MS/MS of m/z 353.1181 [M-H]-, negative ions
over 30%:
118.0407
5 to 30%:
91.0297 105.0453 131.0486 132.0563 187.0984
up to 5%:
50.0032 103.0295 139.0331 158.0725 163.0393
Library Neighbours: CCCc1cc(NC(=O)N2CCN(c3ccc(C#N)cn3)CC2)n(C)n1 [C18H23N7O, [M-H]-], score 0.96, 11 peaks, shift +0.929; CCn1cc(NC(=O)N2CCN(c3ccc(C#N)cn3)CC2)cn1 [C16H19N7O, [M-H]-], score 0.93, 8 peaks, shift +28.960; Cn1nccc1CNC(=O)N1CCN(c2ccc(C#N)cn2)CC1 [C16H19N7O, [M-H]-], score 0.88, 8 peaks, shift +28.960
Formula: C17H18N6OS
Fragments: 187.0984 C10H11N4-, 132.0563 C7H6N3-, 131.0486 C7H5N3-, 118.0407 C6H4N3-, 91.0297 C5H3N2-
Smiles: N#Cc1ccc(N2CCN(C(=O)Nc3nc(C4CC4)cs3)CC2)nc1
Instrument: Orbitrap ID-X
Collision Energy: NCE 60%
